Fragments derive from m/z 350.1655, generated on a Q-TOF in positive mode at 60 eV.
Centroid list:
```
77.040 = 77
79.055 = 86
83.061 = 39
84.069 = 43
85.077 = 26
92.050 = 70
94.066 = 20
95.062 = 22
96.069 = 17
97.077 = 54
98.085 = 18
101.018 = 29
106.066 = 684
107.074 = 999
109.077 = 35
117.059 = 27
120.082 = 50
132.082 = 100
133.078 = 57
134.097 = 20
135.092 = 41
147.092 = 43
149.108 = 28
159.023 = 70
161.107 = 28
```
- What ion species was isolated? [M+H]+
- Which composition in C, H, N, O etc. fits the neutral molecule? C16H23N5O2S
- Functional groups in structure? tertiary amine; sulfonamide; pyridine; piperazine; imidazole
- Inferred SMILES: Cc1cccnc1CN1CCN(S(=O)(=O)c2cn(C)c(C)n2)CC1
